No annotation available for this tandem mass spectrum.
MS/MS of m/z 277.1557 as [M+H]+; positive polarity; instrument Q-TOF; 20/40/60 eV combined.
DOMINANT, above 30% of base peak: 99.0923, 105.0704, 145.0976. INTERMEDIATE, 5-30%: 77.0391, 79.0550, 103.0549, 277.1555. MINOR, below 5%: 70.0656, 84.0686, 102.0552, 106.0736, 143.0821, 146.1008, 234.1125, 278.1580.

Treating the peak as [M+H]+ leaves a neutral of 277.1557 - 1.0073 = 276.1484 Da.
14 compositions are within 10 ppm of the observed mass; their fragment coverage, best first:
C15H20N2O3 +3.7 ppm, 97%
C9H21N6O2P +7.5 ppm, 94%
C8H17FN8O2 +9.3 ppm, 94%
C12H24N2O3S -8.5 ppm, 63%
Final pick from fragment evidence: C15H20N2O3, at +3.7 ppm, RDBE 7.
What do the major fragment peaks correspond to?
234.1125 C13H16NO3+, loss of C2H5N
145.0976 C6H13N2O2+, loss of C9H8O
105.0704 C8H9+, loss of C7H12N2O3
103.0549 C8H7+, loss of C7H14N2O3
99.0923 C5H11N2+, loss of C10H10O3
79.0550 C6H7+, loss of C9H14N2O3
77.0391 C6H5+, loss of C9H16N2O3; phenyl
Matched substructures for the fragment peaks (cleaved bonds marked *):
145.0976 *N1CCN(CC(=O)O)CC1
105.0704 *Cc1ccccc1C
103.0549 *Cc1ccccc1C
99.0923 *CN1CCN(*)CC1
Result: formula C15H20N2O3, SMILES Cc1ccccc1CC(=O)N1CCN(CC(=O)O)CC1
